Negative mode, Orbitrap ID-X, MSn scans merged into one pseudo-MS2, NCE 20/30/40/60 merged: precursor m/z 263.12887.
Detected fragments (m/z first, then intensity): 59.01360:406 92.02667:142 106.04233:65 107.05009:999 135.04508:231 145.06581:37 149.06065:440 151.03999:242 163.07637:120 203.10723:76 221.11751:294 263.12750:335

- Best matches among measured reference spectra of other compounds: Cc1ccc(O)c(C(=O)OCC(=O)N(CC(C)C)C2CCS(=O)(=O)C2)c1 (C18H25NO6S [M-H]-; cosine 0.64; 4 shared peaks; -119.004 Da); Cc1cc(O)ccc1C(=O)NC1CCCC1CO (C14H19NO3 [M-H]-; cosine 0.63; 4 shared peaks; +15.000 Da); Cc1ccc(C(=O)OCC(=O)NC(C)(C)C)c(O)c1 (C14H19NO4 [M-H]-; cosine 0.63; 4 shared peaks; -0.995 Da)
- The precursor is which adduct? [M-H]-
- Neutral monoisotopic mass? 264.1362
- Neutral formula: C15H20O4
- Precursor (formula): C15H19O4-
- Peak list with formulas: 221.11751 C13H17O3-; 149.06065 C9H9O2-; 135.04508 C8H7O2-; 107.05009 C7H7O-; 92.02667 C6H4O-
- Compound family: Sesquiterpenoids
- Assigned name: Ligustiphenol
- Structure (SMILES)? Cc1ccc(C(C)(O)C(=O)C=CC(C)(C)O)c(O)c1
- In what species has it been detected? Ostericum grosseserratum
